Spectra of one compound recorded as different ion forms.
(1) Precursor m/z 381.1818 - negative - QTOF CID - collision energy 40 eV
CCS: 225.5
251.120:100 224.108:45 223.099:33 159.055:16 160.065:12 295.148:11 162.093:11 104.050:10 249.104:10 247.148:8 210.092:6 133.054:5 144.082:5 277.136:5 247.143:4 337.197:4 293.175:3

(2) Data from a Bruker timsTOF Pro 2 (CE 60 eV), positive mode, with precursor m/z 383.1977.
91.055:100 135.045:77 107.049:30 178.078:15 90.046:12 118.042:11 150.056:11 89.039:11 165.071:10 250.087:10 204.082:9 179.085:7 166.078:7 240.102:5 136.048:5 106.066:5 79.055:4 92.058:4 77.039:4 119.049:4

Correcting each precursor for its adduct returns 382.1891 from 381.1818 as [M-H]-; 382.1904 from 383.1977 as [M+H]+.
formula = C22H26N2O4
fragments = from the [M+H]+ precursor, 135.045 C8H7O2+; 118.042 C8H6O+; 107.049 C7H7O+; 91.055 C7H7+; 90.046 C7H6+
smiles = CC1CN(Cc2ccc(C(=O)NCc3ccc(C(=O)O)cc3)cc2)CC(C)O1
name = 4-[({4-[(2,6-dimethylmorpholin-4-yl)methyl]phenyl}formamido)methyl]benzoic acid
